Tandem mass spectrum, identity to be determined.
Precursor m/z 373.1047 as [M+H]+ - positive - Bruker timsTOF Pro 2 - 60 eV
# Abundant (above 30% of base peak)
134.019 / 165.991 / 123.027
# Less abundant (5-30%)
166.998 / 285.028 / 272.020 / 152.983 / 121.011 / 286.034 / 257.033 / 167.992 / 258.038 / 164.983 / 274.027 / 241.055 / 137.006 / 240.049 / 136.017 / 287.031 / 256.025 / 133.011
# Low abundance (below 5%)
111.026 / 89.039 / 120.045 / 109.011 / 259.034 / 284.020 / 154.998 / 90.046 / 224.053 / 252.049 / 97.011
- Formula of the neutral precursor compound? C19H20N2O2S2
- Propose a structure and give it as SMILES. CCOc1ccccc1-c1nc(-c2ccc(CCNC(C)=O)s2)cs1
